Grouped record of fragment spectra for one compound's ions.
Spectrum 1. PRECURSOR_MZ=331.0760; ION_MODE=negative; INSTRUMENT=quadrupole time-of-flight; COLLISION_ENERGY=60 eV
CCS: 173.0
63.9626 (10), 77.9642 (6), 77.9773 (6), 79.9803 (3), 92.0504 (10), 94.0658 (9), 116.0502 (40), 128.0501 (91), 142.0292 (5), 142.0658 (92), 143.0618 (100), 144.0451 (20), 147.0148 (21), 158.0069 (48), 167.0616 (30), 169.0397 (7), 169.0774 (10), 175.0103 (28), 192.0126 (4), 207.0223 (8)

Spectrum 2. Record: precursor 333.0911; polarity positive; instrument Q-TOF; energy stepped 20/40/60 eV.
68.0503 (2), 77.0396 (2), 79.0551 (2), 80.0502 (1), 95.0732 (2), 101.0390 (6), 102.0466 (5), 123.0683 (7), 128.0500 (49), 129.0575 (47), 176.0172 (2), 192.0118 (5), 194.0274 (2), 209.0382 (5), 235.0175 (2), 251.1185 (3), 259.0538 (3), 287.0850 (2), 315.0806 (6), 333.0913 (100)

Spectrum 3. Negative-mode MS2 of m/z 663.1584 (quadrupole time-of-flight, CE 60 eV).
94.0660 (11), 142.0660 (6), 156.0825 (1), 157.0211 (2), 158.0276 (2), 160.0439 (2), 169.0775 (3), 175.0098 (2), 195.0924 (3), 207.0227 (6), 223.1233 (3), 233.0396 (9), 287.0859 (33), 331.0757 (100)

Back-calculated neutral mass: 332.0833 from 331.0760 as [M-H]-; 332.0838 from 333.0911 as [M+H]+; 332.0828 from 663.1584 as [2M-H]-.
{"formula": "C16H16N2O4S", "fragments": "from the [2M-H]- precursor, 331.0757 C16H15N2O4S-, 287.0859 C15H15N2O2S-, 94.0660 C6H8N-", "smiles": "O=C(O)C1CC2CCC1N2S(=O)(=O)c1cnc2ccccc2c1"}
